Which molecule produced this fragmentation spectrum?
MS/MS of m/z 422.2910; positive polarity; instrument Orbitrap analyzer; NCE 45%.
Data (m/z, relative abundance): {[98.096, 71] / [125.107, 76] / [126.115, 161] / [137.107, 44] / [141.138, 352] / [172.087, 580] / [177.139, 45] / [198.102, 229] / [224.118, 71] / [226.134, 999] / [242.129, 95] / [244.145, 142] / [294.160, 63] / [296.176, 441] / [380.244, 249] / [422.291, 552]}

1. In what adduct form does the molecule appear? [M+H]+
2. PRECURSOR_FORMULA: C25H36N5O+
3. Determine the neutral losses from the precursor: C3H6 (propene) to 380.244
4. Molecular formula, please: C25H35N5O
5. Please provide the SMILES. Cc1nnc(N2CCC(OCC#CCN3CCN(C(C)C)CC3)CC2)c2ccccc12
